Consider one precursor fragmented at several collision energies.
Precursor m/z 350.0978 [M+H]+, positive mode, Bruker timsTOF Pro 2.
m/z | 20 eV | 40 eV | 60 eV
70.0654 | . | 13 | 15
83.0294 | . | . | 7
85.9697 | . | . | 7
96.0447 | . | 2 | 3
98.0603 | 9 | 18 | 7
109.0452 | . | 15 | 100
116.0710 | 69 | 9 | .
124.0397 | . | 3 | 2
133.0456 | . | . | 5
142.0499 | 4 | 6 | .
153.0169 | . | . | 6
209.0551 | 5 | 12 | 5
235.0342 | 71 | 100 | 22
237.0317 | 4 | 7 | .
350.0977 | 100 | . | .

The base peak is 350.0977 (C16H17FN3O3S+) when the collision energy is low and 109.0452 (C7H6F+) when it is high.
{"fragments": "235.0342 C11H8FN2OS+; 209.0551 C10H10FN2S+; 116.0710 C5H10NO2+; 109.0452 C7H6F+; 98.0603 C5H8NO+; 70.0654 C4H8N+", "formula": "C16H16FN3O3S", "smiles": "O=C(O)C1CCN(C(=O)Nc2ncc(Cc3ccccc3F)s2)C1"}
